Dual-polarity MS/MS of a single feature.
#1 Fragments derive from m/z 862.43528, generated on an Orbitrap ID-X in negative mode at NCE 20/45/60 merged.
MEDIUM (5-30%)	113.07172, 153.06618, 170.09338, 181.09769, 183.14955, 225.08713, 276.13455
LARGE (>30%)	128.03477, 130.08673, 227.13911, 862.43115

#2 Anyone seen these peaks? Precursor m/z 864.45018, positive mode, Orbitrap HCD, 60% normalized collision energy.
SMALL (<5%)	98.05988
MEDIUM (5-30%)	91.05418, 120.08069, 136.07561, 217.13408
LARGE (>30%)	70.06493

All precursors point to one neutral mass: 863.4426 from 862.43528 as [M-H]-, 863.4429 from 864.45018 as [M+H]+.
formula	C44H61N7O11
fragments	from the [M+H]+ precursor, 217.13408 C13H17N2O+; 136.07561 C8H10NO+; 120.08069 C8H10N+; 91.05418 C7H7+; 70.06493 C4H8N+
class	Amino acids, peptides, and analogues
smiles	CCC(C)C(NC(=O)C1CCCN1C(=O)C(CCC(=O)O)NC(=O)C(NC(=O)C(Cc1ccccc1)NC(=O)C1CCCN1C(=O)C(N)Cc1ccc(O)cc1)C(C)C)C(=O)O
name	H-Tyr-Pro-Phe-Val-Glu-Pro-Ile-OH
